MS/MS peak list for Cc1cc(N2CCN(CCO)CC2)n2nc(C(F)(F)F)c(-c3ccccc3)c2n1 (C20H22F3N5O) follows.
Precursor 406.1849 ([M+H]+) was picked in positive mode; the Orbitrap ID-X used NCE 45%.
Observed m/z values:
  70.065(43) (C4H8N+)
  88.076(73) (C4H10NO+)
  115.086(33) (C5H11N2O+)
  224.118(61)
  259.098(33)
  319.116(1000) (C16H14F3N4+)
  406.185(27) (C20H23F3N5O+)
